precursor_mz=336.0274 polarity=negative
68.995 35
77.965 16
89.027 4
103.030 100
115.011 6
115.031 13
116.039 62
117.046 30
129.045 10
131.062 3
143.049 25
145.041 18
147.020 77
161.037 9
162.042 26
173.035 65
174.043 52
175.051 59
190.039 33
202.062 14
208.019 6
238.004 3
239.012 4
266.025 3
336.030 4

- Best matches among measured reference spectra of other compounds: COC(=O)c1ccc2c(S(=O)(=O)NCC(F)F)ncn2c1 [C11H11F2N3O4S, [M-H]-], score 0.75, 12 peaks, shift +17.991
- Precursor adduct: [M-H]-
- Monoisotopic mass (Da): 337.0344
- Molecular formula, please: C11H10F3N3O4S
- Write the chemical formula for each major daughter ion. 175.051 C9H7N2O2-, 174.043 C9H6N2O2-, 173.035 C9H5N2O2-, 117.046 C7H5N2-, 68.995 CF3-
- Best-matching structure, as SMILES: COC(=O)c1ccc2c(S(=O)(=O)NCC(F)(F)F)ncn2c1
- Instrument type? Bruker timsTOF Pro 2
- Energy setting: 40 eV
- Collision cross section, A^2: 171.5
